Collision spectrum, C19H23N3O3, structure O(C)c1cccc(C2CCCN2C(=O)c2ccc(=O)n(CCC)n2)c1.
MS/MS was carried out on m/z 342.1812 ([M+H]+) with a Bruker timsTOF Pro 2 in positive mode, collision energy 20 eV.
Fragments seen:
| m/z | rel. int. |
|---|---|
| 152.046 | 20 |
| 161.097 | 663 |
| 165.066 | 193 |
| 182.093 | 71 |
| 194.093 | 154 |
| 300.135 | 40 |
| 342.181 | 999 |
